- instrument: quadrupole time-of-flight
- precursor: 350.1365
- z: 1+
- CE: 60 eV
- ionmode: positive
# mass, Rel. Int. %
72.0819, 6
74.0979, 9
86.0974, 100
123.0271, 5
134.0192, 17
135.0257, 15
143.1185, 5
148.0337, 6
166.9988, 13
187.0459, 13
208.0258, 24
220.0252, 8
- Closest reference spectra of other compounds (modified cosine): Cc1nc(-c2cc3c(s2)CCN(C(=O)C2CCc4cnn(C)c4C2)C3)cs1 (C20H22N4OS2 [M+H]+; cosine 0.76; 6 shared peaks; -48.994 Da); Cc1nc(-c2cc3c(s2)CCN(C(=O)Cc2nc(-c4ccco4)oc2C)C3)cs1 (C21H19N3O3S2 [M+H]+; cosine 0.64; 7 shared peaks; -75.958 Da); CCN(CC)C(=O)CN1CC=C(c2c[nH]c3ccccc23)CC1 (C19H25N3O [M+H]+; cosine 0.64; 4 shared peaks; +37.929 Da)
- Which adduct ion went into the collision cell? [M+H]+
- Neutral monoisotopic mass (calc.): 349.1283
- Best-fit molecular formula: C17H23N3OS2
- What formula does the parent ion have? C17H24N3OS2+
- Any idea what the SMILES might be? CCN(CC)C(=O)CN1CCc2sc(-c3csc(C)n3)cc2C1
